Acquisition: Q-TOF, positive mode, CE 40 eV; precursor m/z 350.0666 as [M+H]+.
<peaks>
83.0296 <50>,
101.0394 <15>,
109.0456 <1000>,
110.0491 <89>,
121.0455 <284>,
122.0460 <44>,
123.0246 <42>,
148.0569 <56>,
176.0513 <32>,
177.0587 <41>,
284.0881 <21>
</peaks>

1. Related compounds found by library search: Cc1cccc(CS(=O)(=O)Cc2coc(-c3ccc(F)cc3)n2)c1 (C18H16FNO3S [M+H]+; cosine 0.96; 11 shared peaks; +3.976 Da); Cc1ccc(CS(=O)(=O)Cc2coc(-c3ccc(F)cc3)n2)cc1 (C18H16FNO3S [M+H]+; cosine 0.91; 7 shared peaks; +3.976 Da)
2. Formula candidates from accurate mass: C12H17ClN3O5P (-0.3 ppm), C17H13F2NO3S (+2.6 ppm), C18H12N3O3P (-6.6 ppm), C11H18ClF2NO5S (+8.9 ppm); 106 CHNOPSFCl formulas within 10 ppm
3. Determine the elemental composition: C17H13F2NO3S
4. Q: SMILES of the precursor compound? O=S(=O)(Cc1ccc(F)cc1)Cc1coc(-c2ccc(F)cc2)n1
5. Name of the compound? 2-(4-fluorophenyl)-4-{[(4-fluorophenyl)methanesulfonyl]methyl}-1,3-oxazole
